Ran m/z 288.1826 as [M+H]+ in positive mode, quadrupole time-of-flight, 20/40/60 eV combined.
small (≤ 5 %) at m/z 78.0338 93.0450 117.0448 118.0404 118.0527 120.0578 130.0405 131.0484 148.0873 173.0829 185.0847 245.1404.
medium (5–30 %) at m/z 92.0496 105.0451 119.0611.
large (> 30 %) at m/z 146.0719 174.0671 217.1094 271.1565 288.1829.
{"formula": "C15H21N5O", "smiles": "Cc1cc(C(=O)N2CCNC(C)(C)C2)c2cnn(C)c2n1", "name": "1-{1,6-dimethyl-1H-pyrazolo[3,4-b]pyridine-4-carbonyl}-3,3-dimethylpiperazine"}
